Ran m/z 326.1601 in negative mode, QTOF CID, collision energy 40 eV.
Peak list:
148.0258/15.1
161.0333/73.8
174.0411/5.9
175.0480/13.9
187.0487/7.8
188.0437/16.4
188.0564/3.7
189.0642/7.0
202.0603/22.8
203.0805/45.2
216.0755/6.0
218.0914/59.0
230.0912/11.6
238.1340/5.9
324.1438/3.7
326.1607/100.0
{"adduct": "[M-H]-", "formula": "C15H20F3N5", "smiles": "Cn1cc(CCN2CCCC(c3cc(C(F)(F)F)[nH]n3)C2)cn1"}
